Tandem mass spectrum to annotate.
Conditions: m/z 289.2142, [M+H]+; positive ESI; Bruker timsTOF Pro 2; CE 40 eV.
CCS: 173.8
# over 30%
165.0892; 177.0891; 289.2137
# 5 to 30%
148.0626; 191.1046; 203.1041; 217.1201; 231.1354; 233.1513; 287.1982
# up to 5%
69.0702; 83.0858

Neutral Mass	288.2062
Precursor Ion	C15H25N6+
Fragments	231.1354 C11H15N6+, 177.0891 C7H9N6+, 165.0892 C6H9N6+
Formula	C15H24N6
Rdbe	7
Groups	aniline nitrogen; piperidine; pyrazole; pyrimidine
Smiles	Cn1ncc2c(N)nc(N3CCCC(C(C)(C)C)C3)nc21
